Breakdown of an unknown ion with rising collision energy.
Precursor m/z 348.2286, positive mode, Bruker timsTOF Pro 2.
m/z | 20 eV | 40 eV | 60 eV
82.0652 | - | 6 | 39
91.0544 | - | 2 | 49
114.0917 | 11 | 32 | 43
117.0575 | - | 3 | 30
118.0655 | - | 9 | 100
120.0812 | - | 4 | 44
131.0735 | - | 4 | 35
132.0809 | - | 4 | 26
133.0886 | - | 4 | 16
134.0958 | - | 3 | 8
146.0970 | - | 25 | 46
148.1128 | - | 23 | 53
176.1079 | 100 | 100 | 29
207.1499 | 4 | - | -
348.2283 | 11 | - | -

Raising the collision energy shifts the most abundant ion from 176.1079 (C11H14NO+) to 118.0655 (C8H8N+).
{"adduct": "[M+H]+", "formula": "C19H29N3O3", "smiles": "COCC1(C(=O)N(C)Cc2ccccc2N2CCOCC2)CCCN1"}
